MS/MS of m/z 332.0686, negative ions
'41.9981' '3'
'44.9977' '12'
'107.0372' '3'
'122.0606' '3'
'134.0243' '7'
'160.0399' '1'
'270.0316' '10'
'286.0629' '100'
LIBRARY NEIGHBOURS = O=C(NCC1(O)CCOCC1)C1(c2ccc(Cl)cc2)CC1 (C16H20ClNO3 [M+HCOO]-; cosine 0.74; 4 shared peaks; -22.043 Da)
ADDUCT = [M+HCOO]-
CANDIDATE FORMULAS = C10H14F4NO2P (+2.0 ppm), C15H14NO3P (-2.6 ppm), C16H14ClNO2 (-3.2 ppm); 21 CHNOPSFCl formulas within 5 ppm
FORMULA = C16H14ClNO2
FRAGMENTS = 286.0629 C16H13ClNO2-, 270.0316 C15H9ClNO2-, 134.0243 C7H4NO2-, 107.0372 C6H5NO-, 41.9981 CNO-
CLASS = Cinnamic acids and derivatives / Cinnamic acid amides
SMILES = COc1cccc(NC(=O)C=Cc2ccc(Cl)cc2)c1
INSTRUMENT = Orbitrap ID-X
COLLISION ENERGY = stepped or merged NCE 15/20/60
